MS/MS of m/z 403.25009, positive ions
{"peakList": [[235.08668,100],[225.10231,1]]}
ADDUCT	[M+H]+
CANDIDATE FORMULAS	C22H31FN4O2 (-0.7 ppm), C13H33F2N8O2P (-1.0 ppm), C25H30N4O (+2.1 ppm); 27 CHNOPSFCl formulas within 5 ppm
FORMULA	C25H30N4O
FRAGMENTS	235.08668 C15H11N2O+
SMILES	Cc1nc2cc(C(=O)N3CCCC(C4CCCNC4)C3)ccc2n1-c1ccccc1
INSTRUMENT	Orbitrap ID-X
COLLISION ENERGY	45% (normalized)
